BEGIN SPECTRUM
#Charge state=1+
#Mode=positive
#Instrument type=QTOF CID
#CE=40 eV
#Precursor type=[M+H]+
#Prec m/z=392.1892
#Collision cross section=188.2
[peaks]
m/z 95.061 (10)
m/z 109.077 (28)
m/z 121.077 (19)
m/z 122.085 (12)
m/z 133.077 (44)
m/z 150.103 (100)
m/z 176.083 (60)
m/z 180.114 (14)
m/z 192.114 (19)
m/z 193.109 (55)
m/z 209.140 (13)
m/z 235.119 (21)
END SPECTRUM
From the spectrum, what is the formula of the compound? C19H23F2N5O2
Exercise: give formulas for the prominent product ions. 235.119 C11H15N4O2+
Neutral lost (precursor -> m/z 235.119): C8H9F2N
Structure, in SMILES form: N(CCc1cc(F)ccc1F)C(=O)N1CC(NC(C)=O)C(c2ccnn2C)C1
Which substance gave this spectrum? (3S,4R)-N-[2-(2,5-difluorophenyl)ethyl]-3-acetamido-4-(1-methyl-1H-pyrazol-5-yl)pyrrolidine-1-carboxamide
